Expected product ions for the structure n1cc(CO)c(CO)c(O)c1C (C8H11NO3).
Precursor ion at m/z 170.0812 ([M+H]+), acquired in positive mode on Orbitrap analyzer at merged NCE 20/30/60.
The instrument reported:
53.039/2 65.039/4 77.039/6 79.054/11 80.050/5 81.057/6 94.065/4 95.049/13 106.065/8 124.076/6 134.060/63 152.070/100 170.081/19
